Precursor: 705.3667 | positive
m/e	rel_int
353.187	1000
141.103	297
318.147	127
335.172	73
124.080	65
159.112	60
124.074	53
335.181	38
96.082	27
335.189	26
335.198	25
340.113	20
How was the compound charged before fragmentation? [2M+H]+. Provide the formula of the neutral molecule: C21H24N2O3. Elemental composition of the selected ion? C42H49N4O6+. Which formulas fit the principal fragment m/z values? 353.187 C21H25N2O3+, 159.112 C7H15N2O2+, 141.103 C7H13N2O+, 124.074 C7H10NO+. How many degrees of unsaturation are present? 11. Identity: 2-[1-(2-{[1,1'-biphenyl]-4-yl}acetyl)-3-hydroxypiperidin-3-yl]acetamide. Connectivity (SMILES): NC(=O)CC1(O)CCCN(C(=O)Cc2ccc(-c3ccccc3)cc2)C1. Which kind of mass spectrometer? Bruker timsTOF Pro 2. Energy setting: 20/40/60 eV combined. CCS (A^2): 272.6.
